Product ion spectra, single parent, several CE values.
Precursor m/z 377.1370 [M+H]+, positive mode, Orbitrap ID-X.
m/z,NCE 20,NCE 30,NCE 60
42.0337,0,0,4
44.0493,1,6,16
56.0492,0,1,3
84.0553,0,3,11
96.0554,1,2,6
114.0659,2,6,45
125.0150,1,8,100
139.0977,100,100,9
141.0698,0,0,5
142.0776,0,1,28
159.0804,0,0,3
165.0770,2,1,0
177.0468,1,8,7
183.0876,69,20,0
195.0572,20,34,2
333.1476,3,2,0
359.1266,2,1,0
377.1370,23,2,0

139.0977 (C6H11N4+) dominates at low energy and 125.0150 (C7H6Cl+) at high energy.
What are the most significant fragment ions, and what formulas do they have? 195.0572 C11H12ClO+, 183.0876 C7H11N4O2+, 142.0776 C11H10+, 139.0977 C6H11N4+, 125.0150 C7H6Cl+, 84.0553 C3H6N3+, 44.0493 C2H6N+
Formula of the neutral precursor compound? C18H21ClN4O3
Name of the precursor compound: 7-[4-(4-chlorophenyl)-3-methylbutanoyl]-3-methyl-5H,6H,7H,8H-[1,2,4]triazolo[4,3-a]pyrazine-6-carboxylic acid
Which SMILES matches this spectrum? Cc1nnc2n1CC(C(=O)O)N(C(=O)CC(C)Cc1ccc(Cl)cc1)C2
